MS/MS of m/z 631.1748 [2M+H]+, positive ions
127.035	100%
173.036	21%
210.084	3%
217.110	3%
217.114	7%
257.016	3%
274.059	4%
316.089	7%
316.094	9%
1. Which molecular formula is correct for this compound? C13H15F2N3O2S
2. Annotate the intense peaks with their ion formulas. 127.035 C7H5F2+
3. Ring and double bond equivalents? 7
4. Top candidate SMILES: CC(C)n1cnc(S(=O)(=O)NCc2cc(F)ccc2F)c1
5. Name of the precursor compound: N-[(2,5-difluorophenyl)methyl]-1-(propan-2-yl)-1H-imidazole-4-sulfonamide
6. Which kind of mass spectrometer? Bruker timsTOF Pro 2
7. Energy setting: 60 eV
